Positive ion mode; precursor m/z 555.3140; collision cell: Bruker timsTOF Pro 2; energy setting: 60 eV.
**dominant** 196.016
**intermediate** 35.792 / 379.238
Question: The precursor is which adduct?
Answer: [2M+Na]+
Question: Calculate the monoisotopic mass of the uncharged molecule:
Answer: 266.1630
Question: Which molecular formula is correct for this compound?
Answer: C14H22N2O3
Question: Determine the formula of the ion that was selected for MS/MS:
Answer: C28H44N4NaO6+
Question: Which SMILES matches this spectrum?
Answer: CCOC1CC(O)(CNC(=O)c2ccc[nH]2)C1(C)C
